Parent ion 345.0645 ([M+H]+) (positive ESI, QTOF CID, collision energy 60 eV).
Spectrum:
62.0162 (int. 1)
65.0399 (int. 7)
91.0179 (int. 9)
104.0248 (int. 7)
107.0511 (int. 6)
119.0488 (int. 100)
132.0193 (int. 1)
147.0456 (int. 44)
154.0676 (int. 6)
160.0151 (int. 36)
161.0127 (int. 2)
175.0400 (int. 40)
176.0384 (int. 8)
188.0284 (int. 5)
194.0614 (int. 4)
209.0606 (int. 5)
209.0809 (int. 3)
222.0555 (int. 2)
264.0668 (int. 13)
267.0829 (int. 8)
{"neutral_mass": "344.0564", "formula": "C17H13ClN2O4", "groups": "amide, methoxy, benzene ring, furan, aryl chloride", "name": "N-(5-carbamoyl-2-chlorophenyl)-5-methoxy-1-benzofuran-3-carboxamide", "smiles": "COc1ccc2occ(C(=O)Nc3cc(C(N)=O)ccc3Cl)c2c1"}
